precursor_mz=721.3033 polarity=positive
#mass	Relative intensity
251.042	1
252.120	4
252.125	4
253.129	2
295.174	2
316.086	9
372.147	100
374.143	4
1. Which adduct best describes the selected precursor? [2M+Na]+
2. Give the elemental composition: C16H23N5O2S
3. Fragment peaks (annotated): 372.147 C16H23N5NaO2S+; 316.086 C14H14N5O2S+
4. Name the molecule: 2-(2-methylpropane-2-sulfonyl)-5-[4-(1H-1,2,4-triazol-1-yl)piperidin-1-yl]pyridine
5. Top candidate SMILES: CC(C)(C)S(=O)(=O)c1ccc(N2CCC(n3cncn3)CC2)cn1
6. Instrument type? Bruker timsTOF Pro 2
7. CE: 40 eV
8. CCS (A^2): 253.6
